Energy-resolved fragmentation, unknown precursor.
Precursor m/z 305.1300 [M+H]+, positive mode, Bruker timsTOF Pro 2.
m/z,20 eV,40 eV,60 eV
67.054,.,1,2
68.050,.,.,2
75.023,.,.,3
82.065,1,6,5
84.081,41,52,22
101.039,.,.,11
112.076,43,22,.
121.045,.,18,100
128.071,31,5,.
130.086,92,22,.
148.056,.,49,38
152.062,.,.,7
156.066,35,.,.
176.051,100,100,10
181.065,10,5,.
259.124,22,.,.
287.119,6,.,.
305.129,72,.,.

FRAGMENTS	259.124 C15H16FN2O+; 176.051 C10H7FNO+; 156.066 C7H10NO3+; 148.056 C9H7FN+; 130.086 C6H12NO2+; 128.071 C6H10NO2+; 112.076 C6H10NO+; 84.081 C5H10N+
FORMULA	C16H17FN2O3
SMILES	Cc1ccc(F)c2[nH]c(C(=O)N3CCC(C)(C(=O)O)C3)cc12
